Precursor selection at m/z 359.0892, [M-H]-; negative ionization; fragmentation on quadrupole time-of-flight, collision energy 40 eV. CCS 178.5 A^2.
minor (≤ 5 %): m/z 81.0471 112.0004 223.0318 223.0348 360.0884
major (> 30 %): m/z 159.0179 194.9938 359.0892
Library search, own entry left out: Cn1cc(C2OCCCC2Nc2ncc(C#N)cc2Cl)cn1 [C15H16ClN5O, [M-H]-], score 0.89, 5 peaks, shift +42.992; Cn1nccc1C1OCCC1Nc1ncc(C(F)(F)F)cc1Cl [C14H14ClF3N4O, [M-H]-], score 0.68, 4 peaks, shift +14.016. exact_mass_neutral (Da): 360.0965. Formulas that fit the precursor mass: C15H16ClF3N4O (0.0 ppm), C10H14ClFN10O2 (-2.5 ppm), C15H18F6OS (-4.9 ppm), C14H21F4O2PS (+8.0 ppm); 123 CHNOPSFCl formulas within 10 ppm. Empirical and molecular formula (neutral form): C15H16ClF3N4O. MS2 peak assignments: 194.9938 C6H3ClF3N2-; 159.0179 C6H2F3N2-. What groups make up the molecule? pyridine, pyrazole, trifluoromethyl, aryl chloride. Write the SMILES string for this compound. Cn1cc(C2OCCCC2Nc2ncc(C(F)(F)F)cc2Cl)cn1.
